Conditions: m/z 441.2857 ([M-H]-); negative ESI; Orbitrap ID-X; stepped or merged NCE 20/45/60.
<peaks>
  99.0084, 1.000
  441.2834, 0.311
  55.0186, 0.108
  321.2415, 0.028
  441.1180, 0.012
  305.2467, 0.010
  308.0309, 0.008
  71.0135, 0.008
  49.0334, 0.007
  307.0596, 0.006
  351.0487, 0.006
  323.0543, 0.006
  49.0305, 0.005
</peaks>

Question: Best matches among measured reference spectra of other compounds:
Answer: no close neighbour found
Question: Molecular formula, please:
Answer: C24H42O7
Question: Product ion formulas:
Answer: 99.0084 C4H3O3-, 55.0186 C3H3O-
Question: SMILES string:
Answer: CC(CCOC(=O)CCC(=O)O)CCC1(C)C(C)CCC2(C)C1CC(O)C(O)C2(C)O
